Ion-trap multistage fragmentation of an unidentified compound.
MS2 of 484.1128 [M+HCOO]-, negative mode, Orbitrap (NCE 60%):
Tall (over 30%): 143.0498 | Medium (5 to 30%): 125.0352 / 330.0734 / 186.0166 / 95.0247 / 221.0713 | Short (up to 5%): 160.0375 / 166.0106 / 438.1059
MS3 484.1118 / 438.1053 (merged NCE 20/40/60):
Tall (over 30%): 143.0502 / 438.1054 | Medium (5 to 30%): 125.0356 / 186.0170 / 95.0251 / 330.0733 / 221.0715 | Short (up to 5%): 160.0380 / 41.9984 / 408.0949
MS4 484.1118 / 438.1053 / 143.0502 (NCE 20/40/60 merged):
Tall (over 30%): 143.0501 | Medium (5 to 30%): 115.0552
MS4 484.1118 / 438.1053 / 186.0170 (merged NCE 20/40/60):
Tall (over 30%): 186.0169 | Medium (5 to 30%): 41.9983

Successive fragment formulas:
C24H17F3N3O5-, minus CH2O2 gives C23H15F3N3O3-, minus C13H8F3N3O2 gives C10H7O-
C24H17F3N3O5-, minus CH2O2 gives C23H15F3N3O3-, minus C15H12N2O2 gives C8H3F3NO-
Empirical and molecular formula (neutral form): C23H16F3N3O3
Enter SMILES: c1(C(F)(F)F)cccc(NC(=O)c2cccc3cc(Oc4cc(CO)ncn4)ccc23)c1
